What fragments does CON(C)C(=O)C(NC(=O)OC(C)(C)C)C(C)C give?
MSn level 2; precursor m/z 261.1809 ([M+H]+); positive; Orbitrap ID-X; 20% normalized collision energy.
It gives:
161.128:100 72.081:77 62.060:40 116.070:6 205.118:4
